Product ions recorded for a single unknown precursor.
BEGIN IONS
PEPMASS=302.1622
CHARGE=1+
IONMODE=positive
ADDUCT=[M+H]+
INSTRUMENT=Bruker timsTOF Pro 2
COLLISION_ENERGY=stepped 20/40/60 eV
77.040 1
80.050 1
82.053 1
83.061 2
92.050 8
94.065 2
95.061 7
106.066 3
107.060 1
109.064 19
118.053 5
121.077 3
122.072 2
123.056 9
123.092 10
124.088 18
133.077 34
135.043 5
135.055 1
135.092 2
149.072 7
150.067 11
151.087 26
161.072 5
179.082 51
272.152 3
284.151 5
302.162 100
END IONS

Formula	C15H19N5O2
Groups	amide, aniline nitrogen, pyridine, pyrazole
Smiles	CNc1ccc(NC(=O)c2cn(C)nc2C2CCOC2)cn1
